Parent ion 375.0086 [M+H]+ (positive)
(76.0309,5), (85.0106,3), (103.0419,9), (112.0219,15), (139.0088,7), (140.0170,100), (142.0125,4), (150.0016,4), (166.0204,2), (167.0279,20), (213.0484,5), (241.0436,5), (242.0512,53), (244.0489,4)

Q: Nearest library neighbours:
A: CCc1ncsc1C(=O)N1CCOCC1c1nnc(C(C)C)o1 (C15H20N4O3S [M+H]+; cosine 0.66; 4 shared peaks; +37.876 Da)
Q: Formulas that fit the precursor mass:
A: C20H8ClN2O2P (+0.4 ppm), C14H9F3N2O3S2 (+1.8 ppm), C18H7N4O2PS (-3.8 ppm), C17H6N6OS2 (-8.4 ppm); 202 CHNOPSFCl formulas within 10 ppm
Q: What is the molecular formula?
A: C14H9F3N2O3S2
Q: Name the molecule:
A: 7-methyl-4-(4-trifluoromethanesulfonylphenoxy)thieno[3,2-d]pyrimidine
Q: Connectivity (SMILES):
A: Cc1csc2c(Oc3ccc(S(=O)(=O)C(F)(F)F)cc3)ncnc12
Q: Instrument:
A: Bruker timsTOF Pro 2
Q: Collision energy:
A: 60 eV
Q: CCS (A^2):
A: 183.3
